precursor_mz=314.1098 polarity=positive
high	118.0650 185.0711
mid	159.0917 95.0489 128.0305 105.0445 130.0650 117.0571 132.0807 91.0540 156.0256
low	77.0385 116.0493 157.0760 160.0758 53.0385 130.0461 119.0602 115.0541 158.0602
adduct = [M+H]+
candidate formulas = C17H13F2N3O (-0.5 ppm), C9H15ClF3N7 (-1.4 ppm), C11H23NO5S2 (+2.4 ppm), C9H20N3O7P (-4.4 ppm); 24 CHNOPSFCl formulas within 5 ppm
formula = C17H13F2N3O
fragments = 185.0711 C11H9N2O+; 159.0917 C10H11N2+; 128.0305 C6H4F2N+
diagnostic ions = 77.0385 = phenyl
smiles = Fc1cc(F)cc(NC(=O)c2cnn(-c3ccccc3)c2C)c1
instrument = Orbitrap ID-X
collision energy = NCE 60%
